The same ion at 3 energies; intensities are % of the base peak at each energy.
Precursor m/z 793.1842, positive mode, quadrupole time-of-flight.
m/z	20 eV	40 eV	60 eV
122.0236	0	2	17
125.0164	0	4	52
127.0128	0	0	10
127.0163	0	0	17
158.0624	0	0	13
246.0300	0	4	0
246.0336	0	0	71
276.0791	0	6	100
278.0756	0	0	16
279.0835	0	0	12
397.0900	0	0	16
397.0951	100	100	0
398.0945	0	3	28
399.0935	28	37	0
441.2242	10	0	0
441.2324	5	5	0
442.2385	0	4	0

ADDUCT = [2M+H]+
FRAGMENTS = 397.0951 C21H18ClN2O4+; 125.0164 C7H6Cl+; 122.0236 C6H4NO2+
FORMULA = C21H17ClN2O4
SMILES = O=C(Nc1cccc2c1OCCO2)c1ccc(=O)n(Cc2ccccc2Cl)c1
